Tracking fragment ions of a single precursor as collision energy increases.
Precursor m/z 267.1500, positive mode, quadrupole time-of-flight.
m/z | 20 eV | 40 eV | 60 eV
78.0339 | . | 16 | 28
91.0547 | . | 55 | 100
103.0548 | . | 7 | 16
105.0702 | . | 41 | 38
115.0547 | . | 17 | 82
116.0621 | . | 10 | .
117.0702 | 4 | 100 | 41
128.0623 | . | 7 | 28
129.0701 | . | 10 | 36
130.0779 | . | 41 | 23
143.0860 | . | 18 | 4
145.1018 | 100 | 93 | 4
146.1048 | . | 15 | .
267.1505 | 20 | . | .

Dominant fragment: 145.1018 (C11H13+) at low energy, 91.0547 (C7H7+) at high energy.
1. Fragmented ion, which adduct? [M+H]+
2. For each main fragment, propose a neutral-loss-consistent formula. 145.1018 C11H13+, 143.0860 C11H11+, 130.0779 C10H10+, 129.0701 C10H9+, 128.0623 C10H8+, 117.0702 C9H9+, 116.0621 C9H8+, 115.0547 C9H7+
3. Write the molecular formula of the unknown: C17H18N2O
4. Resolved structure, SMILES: C1CCC(CNC(=O)c2ccccn2)c2ccccc21
